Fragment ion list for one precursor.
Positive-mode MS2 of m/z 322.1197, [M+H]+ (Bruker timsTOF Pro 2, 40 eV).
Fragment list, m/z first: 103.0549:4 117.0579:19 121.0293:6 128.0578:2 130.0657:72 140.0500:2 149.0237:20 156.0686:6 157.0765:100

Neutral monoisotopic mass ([M+H]+): 322.1197 - 1.0073 = 321.1124 Da
Even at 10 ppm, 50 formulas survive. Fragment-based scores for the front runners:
C15H16FN3O4 -0.2 ppm, 99%
C9H17FN7O3P +3.0 ppm, 99%
C18H15N3O3 +3.4 ppm, 99%
C16H17F2N3S +4.0 ppm, 96%
C15H19N3O3S -7.1 ppm, 99%
Tied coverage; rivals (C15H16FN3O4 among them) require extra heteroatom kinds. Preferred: C18H15N3O3, +3.4 ppm, RDBE 13.
Product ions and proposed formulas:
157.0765 C10H9N2+, loss of C8H7NO3
156.0686 C10H8N2+, loss of C8H8NO3
149.0237 C8H5O3+, loss of C10H11N3
121.0293 C7H5O2+, loss of C11H11N3O
117.0579 C8H7N+, loss of C10H9N2O3
The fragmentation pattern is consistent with O=C(O)c1ccc(C(=O)NCc2ccccc2-n2cccn2)cc1, formula C18H15N3O3.
